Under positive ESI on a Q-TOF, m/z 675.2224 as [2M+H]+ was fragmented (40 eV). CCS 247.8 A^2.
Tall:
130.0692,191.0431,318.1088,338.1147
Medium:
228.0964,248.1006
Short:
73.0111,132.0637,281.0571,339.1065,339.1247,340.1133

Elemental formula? C13H18F3N3O2S. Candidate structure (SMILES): N1(C(=O)c2cn(CC)nc2C(F)(F)F)CC(C)S(=O)C(C)C1.
